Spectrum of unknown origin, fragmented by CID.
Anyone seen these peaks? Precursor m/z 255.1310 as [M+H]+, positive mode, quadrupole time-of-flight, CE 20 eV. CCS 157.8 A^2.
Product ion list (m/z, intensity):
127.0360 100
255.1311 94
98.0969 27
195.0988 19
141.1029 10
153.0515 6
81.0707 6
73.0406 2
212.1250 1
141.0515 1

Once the [M+H]+ adduct is accounted for, M = 255.1310 - 1.0073 = 254.1237 Da.
10 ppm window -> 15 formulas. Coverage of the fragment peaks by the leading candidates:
C8H22N4OS2 +0.9 ppm, 85%
C8H14N8O2 -1.0 ppm, 22%
C13H16F2N2O +2.6 ppm, 96%
C7H18N4O6 +4.3 ppm, 31%
C6H13F3N8 +8.6 ppm, 78%
Scoring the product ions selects C13H16F2N2O (mass error +2.6 ppm, RDBE 6).
What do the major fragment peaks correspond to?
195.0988 C12H13F2+, loss of CH4N2O
153.0515 C9H7F2+, loss of C4H10N2O
141.1029 C7H13N2O+, loss of C6H4F2
127.0360 C7H5F2+, loss of C6H12N2O
98.0969 C6H12N+, loss of C7H5F2NO
81.0707 C6H9+, loss of C7H8F2N2O
Substructure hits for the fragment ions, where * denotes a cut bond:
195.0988 *CC1(c2ccc(F)cc2F)CCCC1
141.1029 *C1(CNC(N)=O)CCCC1
98.0969 *NCC1(*)CCCC1
81.0707 *CC1(*)CCCC1
So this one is {[1-(2,4-difluorophenyl)cyclopentyl]methyl}urea, C13H16F2N2O, with SMILES NC(=O)NCC1(c2ccc(F)cc2F)CCCC1.
